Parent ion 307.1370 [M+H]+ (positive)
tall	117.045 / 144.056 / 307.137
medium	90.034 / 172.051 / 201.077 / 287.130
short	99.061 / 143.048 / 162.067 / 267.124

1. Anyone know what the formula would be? C15H16F2N4O
2. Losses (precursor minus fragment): FH (hydrogen fluoride) to 287.130
3. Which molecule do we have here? 2-(4,4-difluoro-3-methylpiperidine-1-carbonyl)-6-(1H-pyrazol-1-yl)pyridine
4. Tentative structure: CC1CN(C(=O)c2cccc(-n3cccn3)n2)CCC1(F)F
5. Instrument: Bruker timsTOF Pro 2
6. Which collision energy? stepped 20/40/60 eV
7. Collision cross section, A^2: 169.2
